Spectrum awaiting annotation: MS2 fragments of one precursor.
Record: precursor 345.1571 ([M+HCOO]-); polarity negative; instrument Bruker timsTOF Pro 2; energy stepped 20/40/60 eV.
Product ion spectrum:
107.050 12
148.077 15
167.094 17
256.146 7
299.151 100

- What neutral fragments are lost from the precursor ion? CH2O2 (formic acid from the adduct) to 299.151
- Which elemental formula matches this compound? C16H20N4O2
- Report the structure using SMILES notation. CCCn1cc(NC(=O)NC2COc3ccccc3C2)cn1
